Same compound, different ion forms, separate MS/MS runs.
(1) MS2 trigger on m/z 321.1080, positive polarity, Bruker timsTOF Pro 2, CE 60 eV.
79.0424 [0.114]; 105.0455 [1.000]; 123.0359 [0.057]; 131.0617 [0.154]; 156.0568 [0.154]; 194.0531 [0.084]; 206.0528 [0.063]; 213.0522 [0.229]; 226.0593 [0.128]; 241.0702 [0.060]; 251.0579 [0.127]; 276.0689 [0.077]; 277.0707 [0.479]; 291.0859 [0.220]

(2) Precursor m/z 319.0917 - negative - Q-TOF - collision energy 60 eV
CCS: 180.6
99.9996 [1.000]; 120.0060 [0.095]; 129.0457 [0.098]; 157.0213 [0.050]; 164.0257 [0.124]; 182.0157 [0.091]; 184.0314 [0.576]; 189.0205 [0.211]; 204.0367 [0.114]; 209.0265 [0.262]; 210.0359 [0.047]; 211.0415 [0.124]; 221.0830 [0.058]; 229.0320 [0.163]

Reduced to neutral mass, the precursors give 320.1007 from 321.1080 as [M+H]+; 320.0990 from 319.0917 as [M-H]-.
Which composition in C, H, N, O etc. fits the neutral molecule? C14H11F3N6. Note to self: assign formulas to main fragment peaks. from the [M+H]+ precursor, 241.0702 C10H8F3N4+, 226.0593 C10H7F3N3+, 206.0528 C10H6F2N3+, 156.0568 C9H6N3+. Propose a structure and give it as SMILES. Cc1n[nH]cc1Nc1cc(C(F)(F)F)nc(-c2ccncc2)n1. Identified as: N-(3-methyl-1H-pyrazol-4-yl)-2-(pyridin-4-yl)-6-(trifluoromethyl)pyrimidin-4-amine.
